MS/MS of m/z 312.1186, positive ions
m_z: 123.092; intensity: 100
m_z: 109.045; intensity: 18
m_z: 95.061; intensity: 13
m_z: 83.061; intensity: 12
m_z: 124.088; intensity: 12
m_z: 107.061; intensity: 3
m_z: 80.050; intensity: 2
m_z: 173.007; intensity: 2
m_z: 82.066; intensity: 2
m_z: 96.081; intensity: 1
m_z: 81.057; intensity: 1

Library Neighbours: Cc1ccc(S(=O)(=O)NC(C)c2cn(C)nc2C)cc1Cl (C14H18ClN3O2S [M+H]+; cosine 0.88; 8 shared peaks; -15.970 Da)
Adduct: [M+H]+
Candidate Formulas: C11H19F2N3O3S (-0.6 ppm), C14H18FN3O2S (+3.0 ppm), C13H26ClNOS2 (-10.0 ppm); 41 CHNOPSFCl formulas within 10 ppm
Formula: C14H18FN3O2S
Fragments: 123.092 C7H11N2+, 109.045 C7H6F+, 107.061 C6H7N2+, 83.061 C4H7N2+
Groups: sulfonamide; benzene ring; pyrazole; aryl fluoride
Smiles: Cc1cc(F)cc(S(=O)(=O)NC(C)(C)c2cnn(C)c2)c1
Instrument: Bruker timsTOF Pro 2
Collision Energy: 40 eV
Ccs: 175.4
